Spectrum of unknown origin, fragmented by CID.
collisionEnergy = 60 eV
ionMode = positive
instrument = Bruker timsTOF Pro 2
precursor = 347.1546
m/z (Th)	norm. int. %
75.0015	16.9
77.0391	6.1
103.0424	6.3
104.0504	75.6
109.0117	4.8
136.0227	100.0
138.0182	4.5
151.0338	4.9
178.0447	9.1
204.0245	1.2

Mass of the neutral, [M+H]+ basis: 347.1546 - 1.0073 = 346.1473 Da
Mass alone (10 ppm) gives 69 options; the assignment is C17H22N4O2S, error +2.8 ppm, RDBE 9.
Consistent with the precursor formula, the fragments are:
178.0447 C8H8N3S+, loss of C9H15NO2
77.0391 C6H5+, loss of C11H18N4O2S; phenyl
It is 1-[1-(oxan-4-yl)propyl]-3-(3-phenyl-1,2,4-thiadiazol-5-yl)urea, C17H22N4O2S; SMILES string CCC(NC(=O)Nc1nc(-c2ccccc2)ns1)C1CCOCC1.
